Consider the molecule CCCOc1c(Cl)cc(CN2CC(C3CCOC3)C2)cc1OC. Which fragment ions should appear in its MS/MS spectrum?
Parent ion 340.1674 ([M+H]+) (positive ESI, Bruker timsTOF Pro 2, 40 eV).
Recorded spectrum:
- MINOR, below 5%: 100.076 [C5H10NO+],118.066,119.050 [C8H7O+],121.028 [C7H5O2+],158.097 [C11H12N+],174.092 [C11H12NO+],186.091 [C12H12NO+]
- INTERMEDIATE, 5-30%: 155.998 [C7H5ClO2+],229.098
- DOMINANT, above 30% of base peak: 171.021 [C8H8ClO2+]
Ion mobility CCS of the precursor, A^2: 188.2
